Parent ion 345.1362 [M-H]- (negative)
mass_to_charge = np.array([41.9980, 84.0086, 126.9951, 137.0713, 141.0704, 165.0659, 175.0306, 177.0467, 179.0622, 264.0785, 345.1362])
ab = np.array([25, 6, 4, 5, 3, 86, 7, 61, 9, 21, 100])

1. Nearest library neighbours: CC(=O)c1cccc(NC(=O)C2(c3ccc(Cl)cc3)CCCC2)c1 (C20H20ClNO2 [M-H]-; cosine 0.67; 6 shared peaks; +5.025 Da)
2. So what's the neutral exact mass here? 346.1448
3. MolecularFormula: C19H23ClN2O2
4. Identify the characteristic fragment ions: 41.9980 = cyanate
5. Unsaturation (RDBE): 9
6. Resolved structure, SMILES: Cn1cccc1C(O)CNC(=O)C1(c2ccc(Cl)cc2)CCCC1
7. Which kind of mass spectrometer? Orbitrap ID-X
8. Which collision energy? merged NCE 20/30/60
